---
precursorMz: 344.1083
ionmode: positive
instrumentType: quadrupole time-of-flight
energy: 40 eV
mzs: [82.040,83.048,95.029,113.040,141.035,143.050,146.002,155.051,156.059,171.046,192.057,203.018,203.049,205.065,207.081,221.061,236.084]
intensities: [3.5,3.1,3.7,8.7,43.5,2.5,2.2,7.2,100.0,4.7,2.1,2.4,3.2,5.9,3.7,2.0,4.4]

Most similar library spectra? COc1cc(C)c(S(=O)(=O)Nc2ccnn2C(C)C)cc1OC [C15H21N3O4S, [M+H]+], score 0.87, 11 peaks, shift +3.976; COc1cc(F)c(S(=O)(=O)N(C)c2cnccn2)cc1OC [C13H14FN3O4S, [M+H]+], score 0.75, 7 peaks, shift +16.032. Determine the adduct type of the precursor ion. [M+H]+. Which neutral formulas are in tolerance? C14H18FN3O4S (+2.4 ppm), C11H17ClF3N5O2 (-3.7 ppm), C14H21ClF3NOS (+7.5 ppm), C12H18ClN7OS (+8.2 ppm), C13H17F4NO5 (-9.5 ppm); 76 CHNOPSFCl formulas within 10 ppm. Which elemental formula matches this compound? C14H18FN3O4S. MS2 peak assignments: 155.051 C8H8FO2+; 141.035 C7H6FO2+; 113.040 C6H6FO+. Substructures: methoxy; sulfonamide; benzene ring; pyrazole; aryl fluoride. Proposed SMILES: COc1cc(F)c(S(=O)(=O)Nc2ccnn2C(C)C)cc1OC.
